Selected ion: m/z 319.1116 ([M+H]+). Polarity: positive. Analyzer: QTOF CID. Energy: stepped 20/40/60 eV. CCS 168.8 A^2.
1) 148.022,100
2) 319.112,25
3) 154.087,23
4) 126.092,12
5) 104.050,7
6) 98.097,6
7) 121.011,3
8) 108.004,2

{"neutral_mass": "318.1038", "formula": "C16H18N2O3S", "fragments": "154.087 C8H12NO2+, 148.022 C8H6NS+, 126.092 C7H12NO+, 98.097 C6H12N+", "rdbe": "9", "smiles": "O=C(CN1CCCCCC1=O)OCc1nc2ccccc2s1"}
